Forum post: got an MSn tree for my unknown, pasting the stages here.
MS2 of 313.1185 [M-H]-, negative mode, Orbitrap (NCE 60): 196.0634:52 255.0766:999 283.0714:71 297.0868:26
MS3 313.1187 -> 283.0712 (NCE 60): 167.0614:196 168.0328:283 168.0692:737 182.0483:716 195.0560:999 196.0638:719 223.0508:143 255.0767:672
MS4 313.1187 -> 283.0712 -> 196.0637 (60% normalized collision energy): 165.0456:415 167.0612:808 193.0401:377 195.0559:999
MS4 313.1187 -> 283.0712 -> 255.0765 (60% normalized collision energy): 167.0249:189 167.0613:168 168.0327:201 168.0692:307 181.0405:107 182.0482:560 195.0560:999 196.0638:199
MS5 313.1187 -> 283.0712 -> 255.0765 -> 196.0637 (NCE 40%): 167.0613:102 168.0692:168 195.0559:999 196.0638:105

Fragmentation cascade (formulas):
C17H17N2O4- -(C2H6)-> C15H11N2O4- -(C3H3O3)-> C12H8N2O-
C17H17N2O4- -(C2H6)-> C15H11N2O4- -(CO)-> C14H11N2O3- -(C2H3O2)-> C12H8N2O-
Formula: C17H18N2O4
Smiles: CCc1c(C(=O)OC)ncc2[nH]c3cc(OC)c(OC)cc3c12
Name: DMCM
